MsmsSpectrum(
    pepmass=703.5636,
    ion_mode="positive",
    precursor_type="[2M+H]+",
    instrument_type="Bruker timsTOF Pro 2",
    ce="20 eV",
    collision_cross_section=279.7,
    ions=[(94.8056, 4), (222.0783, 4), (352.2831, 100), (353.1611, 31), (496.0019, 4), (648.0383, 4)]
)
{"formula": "C21H37NO3"}
